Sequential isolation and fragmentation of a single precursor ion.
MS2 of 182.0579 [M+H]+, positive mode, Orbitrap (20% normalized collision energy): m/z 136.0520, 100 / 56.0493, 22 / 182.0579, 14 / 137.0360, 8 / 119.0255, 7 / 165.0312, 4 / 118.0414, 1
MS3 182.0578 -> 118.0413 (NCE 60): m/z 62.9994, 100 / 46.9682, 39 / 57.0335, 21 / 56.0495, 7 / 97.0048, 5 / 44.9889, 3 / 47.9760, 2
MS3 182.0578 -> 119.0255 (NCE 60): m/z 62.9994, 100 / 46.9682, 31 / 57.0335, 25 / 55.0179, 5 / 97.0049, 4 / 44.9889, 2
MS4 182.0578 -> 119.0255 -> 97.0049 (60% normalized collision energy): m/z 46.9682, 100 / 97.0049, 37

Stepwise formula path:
C5H13NO4P+ -(CH4O3)-> C4H9NOP+
C5H13NO4P+ -(CH5NO2)-> C4H8O2P+
- Identify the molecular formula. C5H12NO4P
- What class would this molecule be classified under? Carboxylic acids and derivatives / Amino acids, peptides, and analogues
- Molecular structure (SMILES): CP(=O)(O)CCC(N)C(=O)O
- Exam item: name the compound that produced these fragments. Phosphinothricin
- Known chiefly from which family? Streptomycetaceae
